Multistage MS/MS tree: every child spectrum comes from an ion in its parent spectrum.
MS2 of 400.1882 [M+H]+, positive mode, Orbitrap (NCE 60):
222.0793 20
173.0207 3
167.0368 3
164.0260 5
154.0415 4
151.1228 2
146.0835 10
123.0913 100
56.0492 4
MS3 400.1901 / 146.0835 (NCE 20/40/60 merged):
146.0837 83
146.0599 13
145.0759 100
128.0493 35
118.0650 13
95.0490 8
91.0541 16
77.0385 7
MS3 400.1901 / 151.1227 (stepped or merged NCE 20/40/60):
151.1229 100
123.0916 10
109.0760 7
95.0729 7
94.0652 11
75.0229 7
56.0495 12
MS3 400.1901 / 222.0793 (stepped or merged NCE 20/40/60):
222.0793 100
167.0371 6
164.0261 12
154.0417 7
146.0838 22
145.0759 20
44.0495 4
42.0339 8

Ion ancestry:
C21H27ClN5O+, minus C12H17ClN3O gives C9H10N2+
C21H27ClN5O+, minus C12H12ClN3O gives C9H15N2+
C21H27ClN5O+, minus C10H14N2O gives C11H13ClN3+
What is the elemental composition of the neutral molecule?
C21H26ClN5O
What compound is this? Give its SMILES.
Cc1nn(-c2ccc(Cl)cc2)c(NC(=O)C(C)Cc2c(C)nn(C)c2C)c1C
